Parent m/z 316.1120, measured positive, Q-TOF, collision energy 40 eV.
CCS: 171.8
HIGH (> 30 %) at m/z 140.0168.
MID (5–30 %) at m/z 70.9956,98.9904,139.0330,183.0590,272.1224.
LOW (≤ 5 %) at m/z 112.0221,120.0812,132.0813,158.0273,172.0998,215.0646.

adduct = [M+H]+
formula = C16H17N3O2S
groups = amide, lactam, benzene ring, piperazine, thiazole
name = 4-(2,5-dimethyl-1,3-thiazole-4-carbonyl)-1-phenylpiperazin-2-one
smiles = Cc1nc(C(=O)N2CCN(c3ccccc3)C(=O)C2)c(C)s1
